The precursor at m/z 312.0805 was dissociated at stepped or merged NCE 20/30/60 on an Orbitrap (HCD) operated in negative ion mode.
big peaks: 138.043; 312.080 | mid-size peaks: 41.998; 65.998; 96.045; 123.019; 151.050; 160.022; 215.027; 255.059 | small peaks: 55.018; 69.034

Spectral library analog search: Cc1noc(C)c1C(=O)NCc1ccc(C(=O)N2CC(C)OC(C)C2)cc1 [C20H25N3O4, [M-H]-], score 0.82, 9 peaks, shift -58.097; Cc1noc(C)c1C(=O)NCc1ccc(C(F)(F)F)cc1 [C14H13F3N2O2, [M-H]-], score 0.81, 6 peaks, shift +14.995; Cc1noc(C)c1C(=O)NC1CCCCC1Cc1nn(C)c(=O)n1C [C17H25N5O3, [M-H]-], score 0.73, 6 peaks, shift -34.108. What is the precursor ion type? [M-H]-. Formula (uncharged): C16H15N3O2S. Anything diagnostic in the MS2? 41.998 = cyanate. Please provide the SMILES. Cc1noc(C)c1C(=O)NCc1ccnc(-c2cccs2)c1.
